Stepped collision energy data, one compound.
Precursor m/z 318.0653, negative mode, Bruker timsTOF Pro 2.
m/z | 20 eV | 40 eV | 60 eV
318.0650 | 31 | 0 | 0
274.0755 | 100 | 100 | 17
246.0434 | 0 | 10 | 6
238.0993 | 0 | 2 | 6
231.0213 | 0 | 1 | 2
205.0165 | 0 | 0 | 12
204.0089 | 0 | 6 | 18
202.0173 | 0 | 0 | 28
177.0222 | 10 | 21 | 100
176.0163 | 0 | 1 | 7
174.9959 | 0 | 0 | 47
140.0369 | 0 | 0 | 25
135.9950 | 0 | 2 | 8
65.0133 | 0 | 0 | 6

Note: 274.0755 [C14H13ClN3O-] is the top peak at low CE, replaced by 177.0222 [C9H6ClN2-] once the energy is high.
Q: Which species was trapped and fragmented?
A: [M-H]-
Q: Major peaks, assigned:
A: 274.0755 C14H13ClN3O-; 246.0434 C12H9ClN3O-; 205.0165 C10H6ClN2O-; 202.0173 C10H5ClN3-; 177.0222 C9H6ClN2-; 140.0369 C6H6NO3-
Q: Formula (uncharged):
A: C15H14ClN3O3
Q: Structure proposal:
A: n1[nH]c(C(=O)N2CCCC2C(=O)O)cc1-c1ccc(Cl)cc1
Q: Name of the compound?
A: (2R)-1-[3-(4-chlorophenyl)-1H-pyrazole-5-carbonyl]pyrrolidine-2-carboxylic acid
